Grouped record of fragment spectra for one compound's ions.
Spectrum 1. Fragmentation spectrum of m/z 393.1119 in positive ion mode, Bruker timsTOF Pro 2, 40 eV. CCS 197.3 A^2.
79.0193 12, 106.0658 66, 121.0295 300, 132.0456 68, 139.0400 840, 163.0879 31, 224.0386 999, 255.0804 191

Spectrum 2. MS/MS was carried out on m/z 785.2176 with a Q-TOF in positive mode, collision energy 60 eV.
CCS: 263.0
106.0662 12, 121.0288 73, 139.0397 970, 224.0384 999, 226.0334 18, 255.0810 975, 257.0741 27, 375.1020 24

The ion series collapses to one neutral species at 392.1046 from 393.1119 as [M+H]+; 392.1052 from 785.2176 as [2M+H]+.
Formula	C18H20N2O6S
Fragments	from the [M+H]+ precursor, 255.0804 C11H15N2O3S+; 224.0386 C10H10NO3S+; 139.0400 C7H7O3+; 132.0456 C8H6NO+; 121.0295 C7H5O2+
Smiles	C1CN(c2ccc(C(=O)N(C)Cc3cc(C(=O)O)c(C)o3)cc2)S(=O)(=O)C1
